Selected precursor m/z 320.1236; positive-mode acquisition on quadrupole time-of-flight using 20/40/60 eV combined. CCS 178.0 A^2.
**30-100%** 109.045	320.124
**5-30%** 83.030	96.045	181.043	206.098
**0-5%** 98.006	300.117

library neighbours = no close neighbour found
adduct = [M+H]+
neutral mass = 319.1155
formula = C16H18FN3OS
groups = amide; tertiary amine; benzene ring; pyrrolidine; thiazole; aryl fluoride
smiles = O=C(NCc1nccs1)C1CCN(Cc2ccc(F)cc2)C1
name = 1-[(4-fluorophenyl)methyl]-N-[(1,3-thiazol-2-yl)methyl]pyrrolidine-3-carboxamide
